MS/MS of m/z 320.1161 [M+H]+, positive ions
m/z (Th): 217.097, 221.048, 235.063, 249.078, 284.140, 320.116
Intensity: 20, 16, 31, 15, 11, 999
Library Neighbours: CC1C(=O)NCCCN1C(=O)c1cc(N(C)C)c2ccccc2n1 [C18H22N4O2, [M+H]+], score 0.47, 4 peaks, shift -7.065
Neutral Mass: 319.1088
Candidate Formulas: C16H18ClN3O2 (+0.2 ppm), C11H15F2N5O4 (-1.2 ppm), C13H22Cl2F3N (+2.1 ppm); 25 CHNOPSFCl formulas within 5 ppm
Formula: C16H18ClN3O2
Fragments: 235.063 C12H12ClN2O+
Smiles: COc1ccc2ncc(Cl)c(N(C)CC(=O)NC3CC3)c2c1
Instrument: Orbitrap ID-X
Collision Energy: NCE 20%
